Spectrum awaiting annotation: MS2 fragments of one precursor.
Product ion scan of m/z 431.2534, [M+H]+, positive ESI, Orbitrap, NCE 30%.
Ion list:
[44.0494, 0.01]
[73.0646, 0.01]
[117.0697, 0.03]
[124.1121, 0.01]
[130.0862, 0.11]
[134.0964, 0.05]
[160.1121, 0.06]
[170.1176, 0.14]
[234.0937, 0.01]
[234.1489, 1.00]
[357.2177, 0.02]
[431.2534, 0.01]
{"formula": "C24H34N2O5", "class": "Organic acids and derivatives > Carboxylic acids and derivatives > Amino acids, peptides, and analogues", "name": "trandolapril", "smiles": "CCOC(=O)C(CCc1ccccc1)NC(C)C(=O)N1C(C(=O)O)CC2CCCCC21"}
